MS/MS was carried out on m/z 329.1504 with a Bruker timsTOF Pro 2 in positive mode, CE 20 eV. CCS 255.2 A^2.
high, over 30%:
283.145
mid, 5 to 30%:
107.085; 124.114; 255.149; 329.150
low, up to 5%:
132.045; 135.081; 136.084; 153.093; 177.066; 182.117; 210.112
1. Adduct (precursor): [M+H]+
2. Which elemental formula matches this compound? C18H20N2O4
3. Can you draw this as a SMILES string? N#Cc1ccc(OCC(=O)N2C(C(=O)O)CC3CCCCC32)cc1
